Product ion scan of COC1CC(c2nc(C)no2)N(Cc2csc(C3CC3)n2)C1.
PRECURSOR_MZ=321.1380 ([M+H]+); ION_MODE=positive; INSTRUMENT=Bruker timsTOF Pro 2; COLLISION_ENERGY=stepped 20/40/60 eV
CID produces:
68.0495 ... 4, 70.9949 ... 20, 138.0376 ... 100, 140.0332 ... 5, 205.0797 ... 16, 237.1061 ... 100, 239.1028 ... 6, 321.1386 ... 4
CCS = 172.6
